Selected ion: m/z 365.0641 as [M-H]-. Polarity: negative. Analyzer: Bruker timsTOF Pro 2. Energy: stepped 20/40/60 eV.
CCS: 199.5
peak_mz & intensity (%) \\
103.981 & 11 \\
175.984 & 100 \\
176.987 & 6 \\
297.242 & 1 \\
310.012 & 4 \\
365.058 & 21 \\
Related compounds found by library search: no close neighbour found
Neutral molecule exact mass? 366.0708
Formula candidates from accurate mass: C10H15ClF4N4O4 (-1.1 ppm), C16H18N2O4S2 (+1.6 ppm), C15H20ClFO5S (+2.7 ppm), C15H14F4O6 (-3.5 ppm), C10H13F6N4O2P (+9.1 ppm); 159 CHNOPSFCl formulas within 10 ppm
Molecular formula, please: C16H18N2O4S2
Precursor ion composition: C16H17N2O4S2-
Can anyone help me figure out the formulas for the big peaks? 175.984 C5H6NO2S2-
Structure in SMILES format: Cc1cc(S(N)(=O)=O)sc1C(=O)Nc1ccc(OCC2CC2)cc1
